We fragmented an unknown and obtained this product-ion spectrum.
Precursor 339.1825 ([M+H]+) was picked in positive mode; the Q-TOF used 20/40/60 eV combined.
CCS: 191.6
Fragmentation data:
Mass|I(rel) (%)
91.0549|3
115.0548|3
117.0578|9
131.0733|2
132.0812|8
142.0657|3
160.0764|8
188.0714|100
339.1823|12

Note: [M+H]+ assumed; M = 339.1825 - 1.0073 = 338.1752 Da.
Neutral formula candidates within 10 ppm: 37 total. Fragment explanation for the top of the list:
C16H23FN4O3 -0.6 ppm, 100%
C17H27N2O3P -2.1 ppm, 100%
C19H22N4O2 +2.8 ppm, 100%
C16H26N4O2S -7.2 ppm, 100%
Candidate C19H22N4O2 preferred (+2.8 ppm, RDBE 11); candidates such as C16H23FN4O3 achieve the same coverage only with more heteroatom kinds.
The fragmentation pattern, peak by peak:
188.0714 C11H10NO2+, loss of C8H13N3
160.0764 C10H10NO+, loss of C9H13N3O
132.0812 C9H10N+, loss of C10H13N3O2
117.0578 C8H7N+, loss of C11H16N3O2
Proposed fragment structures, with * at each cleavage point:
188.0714 *C(=O)c1ccc2c(c1)CCC(=O)N2C
160.0764 *c1ccc2c(c1)CCC(=O)N2C
The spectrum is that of N-[2-(dimethylamino)-6-methylpyridin-3-yl]-1-methyl-2-oxo-1,2,3,4-tetrahydroquinoline-6-carboxamide, C19H22N4O2, SMILES C1Cc2cc(C(=O)Nc3ccc(C)nc3N(C)C)ccc2N(C)C1=O.
